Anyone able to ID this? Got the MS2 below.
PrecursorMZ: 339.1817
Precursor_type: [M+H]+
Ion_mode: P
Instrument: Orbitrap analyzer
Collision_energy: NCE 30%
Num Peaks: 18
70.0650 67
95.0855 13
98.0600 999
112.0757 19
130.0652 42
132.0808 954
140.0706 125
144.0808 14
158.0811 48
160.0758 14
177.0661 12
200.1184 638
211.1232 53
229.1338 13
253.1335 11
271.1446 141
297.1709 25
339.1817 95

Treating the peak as [M+H]+ leaves a neutral of 339.1817 - 1.0073 = 338.1744 Da.
Considering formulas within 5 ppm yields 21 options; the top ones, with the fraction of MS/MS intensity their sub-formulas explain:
C19H22N4O2 +0.4 ppm, 98%
C16H23FN4O3 -2.9 ppm, 93%
C12H19FN10O +5.0 ppm, 90%
Fragment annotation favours C19H22N4O2, with a +0.4 ppm error and RDBE of 11.
Reading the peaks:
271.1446 C16H19N2O2+, loss of C3H4N2
200.1184 C12H14N3+, loss of C7H9NO2
140.0706 C7H10NO2+, loss of C12H13N3
132.0808 C9H10N+, loss of C10H13N3O2
98.0600 C5H8NO+, loss of C14H15N3O
Likely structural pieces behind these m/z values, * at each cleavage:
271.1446 *C1Cc2ccccc2N(C(=O)C2CCN(C(C)=O)C2)C1
200.1184 *N1CC(n2cccn2)Cc2ccccc21
140.0706 *C(=O)C1CCN(C(C)=O)C1
132.0808 *C1Cc2ccccc2N(*)C1
Formula C19H22N4O2 - structure c1ccnn1C1Cc2ccccc2N(C(=O)C2CCN(C(C)=O)C2)C1.
